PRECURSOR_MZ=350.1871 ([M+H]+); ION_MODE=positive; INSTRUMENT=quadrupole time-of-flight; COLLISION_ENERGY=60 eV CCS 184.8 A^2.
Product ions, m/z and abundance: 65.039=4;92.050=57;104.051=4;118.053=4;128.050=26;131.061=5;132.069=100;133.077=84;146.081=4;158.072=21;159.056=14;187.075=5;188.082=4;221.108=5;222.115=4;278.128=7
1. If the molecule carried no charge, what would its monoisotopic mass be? 349.1790
2. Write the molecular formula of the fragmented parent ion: C21H24N3O2+
3. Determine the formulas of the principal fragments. 278.128 C17H16N3O+; 159.056 C9H7N2O+; 158.072 C9H8N3+; 133.077 C8H9N2+; 132.069 C8H8N2+; 131.061 C8H7N2+; 128.050 C9H6N+; 92.050 C6H6N+
4. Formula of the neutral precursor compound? C21H23N3O2
5. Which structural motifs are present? amide; benzene ring; pyridine; morpholine; imidazole
6. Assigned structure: Cc1ccc2ncc(C(=O)N3CC(c4ccccc4)OCC3(C)C)n2c1
